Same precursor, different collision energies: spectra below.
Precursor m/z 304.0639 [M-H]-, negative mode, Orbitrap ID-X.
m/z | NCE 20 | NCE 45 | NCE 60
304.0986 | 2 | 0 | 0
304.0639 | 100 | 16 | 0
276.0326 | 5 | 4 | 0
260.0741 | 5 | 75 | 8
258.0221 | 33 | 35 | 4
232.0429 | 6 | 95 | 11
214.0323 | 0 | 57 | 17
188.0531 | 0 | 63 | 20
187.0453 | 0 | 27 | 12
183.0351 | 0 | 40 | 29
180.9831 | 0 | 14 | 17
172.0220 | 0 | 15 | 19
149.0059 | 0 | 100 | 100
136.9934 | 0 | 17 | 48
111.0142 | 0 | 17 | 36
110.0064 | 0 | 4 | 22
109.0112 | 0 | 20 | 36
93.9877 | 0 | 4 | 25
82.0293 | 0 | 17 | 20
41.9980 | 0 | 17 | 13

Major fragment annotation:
260.0741 C14H14NO2S-; 258.0221 C13H8NO3S-; 232.0429 C12H10NO2S-; 214.0323 C12H8NOS-; 188.0531 C11H10NS-; 183.0351 C8H9NO2S-; 180.9831 C7H3NO3S-; 172.0220 C10H6NS-
Best-fit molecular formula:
C15H15NO4S
Output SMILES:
CCOC(=O)c1c(C)[nH]c(=O)c(Sc2ccccc2)c1O
